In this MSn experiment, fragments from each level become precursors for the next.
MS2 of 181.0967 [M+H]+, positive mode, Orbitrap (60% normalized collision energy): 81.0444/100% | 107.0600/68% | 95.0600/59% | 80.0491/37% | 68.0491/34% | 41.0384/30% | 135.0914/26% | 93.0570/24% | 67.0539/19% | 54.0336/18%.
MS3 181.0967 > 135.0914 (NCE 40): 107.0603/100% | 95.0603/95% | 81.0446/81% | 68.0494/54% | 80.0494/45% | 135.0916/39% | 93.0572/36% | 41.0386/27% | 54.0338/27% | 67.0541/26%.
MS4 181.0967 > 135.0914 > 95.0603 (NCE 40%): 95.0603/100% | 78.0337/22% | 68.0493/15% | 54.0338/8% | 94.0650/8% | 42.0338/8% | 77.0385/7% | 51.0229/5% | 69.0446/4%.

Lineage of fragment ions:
C9H13N2O2+ -(CH2O2)-> C8H11N2+ -(C3H4)-> C5H7N2+
{"formula": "C9H12N2O2", "smiles": "CC(C(=O)O)n1ccc(C2CC2)n1", "name": "2-(3-cyclopropyl-1H-pyrazol-1-yl)propanoic acid"}
